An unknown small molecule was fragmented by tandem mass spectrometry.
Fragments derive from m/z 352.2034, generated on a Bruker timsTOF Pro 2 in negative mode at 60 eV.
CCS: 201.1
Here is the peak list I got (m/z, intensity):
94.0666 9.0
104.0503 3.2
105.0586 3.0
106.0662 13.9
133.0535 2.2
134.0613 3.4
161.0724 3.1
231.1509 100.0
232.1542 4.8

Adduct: [M-H]-
Formula: C21H27N3O2
Smiles: Cc1cc(C)c(C(=O)Nc2ccc(C(=O)N3CCCC(C)C3)cc2C)[nH]1
